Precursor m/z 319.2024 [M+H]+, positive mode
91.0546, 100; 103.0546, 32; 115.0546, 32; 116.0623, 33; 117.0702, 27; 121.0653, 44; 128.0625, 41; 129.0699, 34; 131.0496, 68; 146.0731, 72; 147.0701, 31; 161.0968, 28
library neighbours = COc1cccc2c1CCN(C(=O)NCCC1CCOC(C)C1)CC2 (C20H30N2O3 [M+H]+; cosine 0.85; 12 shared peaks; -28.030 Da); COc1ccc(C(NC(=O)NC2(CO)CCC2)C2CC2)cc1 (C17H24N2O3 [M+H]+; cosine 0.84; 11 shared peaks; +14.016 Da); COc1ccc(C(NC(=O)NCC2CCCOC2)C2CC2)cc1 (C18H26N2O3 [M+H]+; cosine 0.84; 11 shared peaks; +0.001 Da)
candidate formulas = C18H26N2O3 (+2.5 ppm), C17H31ClO3 (-3.3 ppm), C18H26F4 (-6.1 ppm), C15H27F5O (-9.7 ppm); 17 CHNOPSFCl formulas within 10 ppm
formula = C18H26N2O3
fragments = 146.0731 C10H10O+; 131.0496 C9H7O+; 91.0546 C7H7+
diagnostic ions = 91.0546 = benzyl/tropylium
groups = methoxy, urea, benzene ring
smiles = COCC(NC(=O)N1CCc2cccc(OC)c2CC1)C1CC1
instrument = Bruker timsTOF Pro 2
collision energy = 60 eV
ccs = 171.7
